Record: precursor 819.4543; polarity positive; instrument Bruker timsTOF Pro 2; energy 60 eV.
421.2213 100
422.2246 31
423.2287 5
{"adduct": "[2M+Na]+", "formula": "C22H30N4O3", "fragments": "421.2213 C22H30N4NaO3+"}
